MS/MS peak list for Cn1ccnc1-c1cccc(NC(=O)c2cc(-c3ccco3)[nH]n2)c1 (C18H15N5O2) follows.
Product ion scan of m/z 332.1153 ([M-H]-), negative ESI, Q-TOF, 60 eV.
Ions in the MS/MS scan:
Faint (0-5%): 64.006 [C3N2-], 64.020 [C4H2N-], 68.013, 74.003, 117.044 [C7H5N2-], 157.066, 170.070 [C10H8N3-], 196.085
Moderate (5-30%): 65.015 [C3HN2-], 105.048, 133.040 [C7H5N2O-]
Intense (30-100%): 92.014
CCS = 186.8
